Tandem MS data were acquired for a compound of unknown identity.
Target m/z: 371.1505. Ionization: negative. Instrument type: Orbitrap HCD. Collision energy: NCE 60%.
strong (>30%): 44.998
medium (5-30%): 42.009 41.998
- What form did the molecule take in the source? [M+HCOO]-
- Computed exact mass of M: 326.1525
- Ion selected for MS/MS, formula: C14H23N6O4S-
- Annotated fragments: 42.009 N3-, 41.998 CNO-
- Calculated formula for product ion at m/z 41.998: CNO-
- Which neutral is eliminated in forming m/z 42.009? C14H23N3O4S
- Diagnostic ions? 41.998 = cyanate
- Which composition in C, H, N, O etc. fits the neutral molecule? C13H22N6O2S
- What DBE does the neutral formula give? 6
- List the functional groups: amide, urea, thioether
- Write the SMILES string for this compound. [N-]=[N+]=NCCCNC(=O)CCCCC1SCC2NC(=O)NC21
- State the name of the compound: N-(3-Azidopropyl)biotinamide
